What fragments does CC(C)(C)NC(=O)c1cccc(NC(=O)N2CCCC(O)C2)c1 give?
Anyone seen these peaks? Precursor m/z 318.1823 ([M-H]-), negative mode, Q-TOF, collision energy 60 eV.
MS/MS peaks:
peaks = [(191.118,100.0,"C11H15N2O-"),(92.052,97.7,"C6H6N-"),(118.029,45.7,"C7H4NO-"),(134.049,28.3,"C7H6N2O-"),(98.061,26.3,"C5H8NO-"),(135.056,13.8,"C7H7N2O-"),(217.099,12.4,"C12H13N2O2-"),(70.030,11.4,"C3H4NO-")]
CCS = 185.9
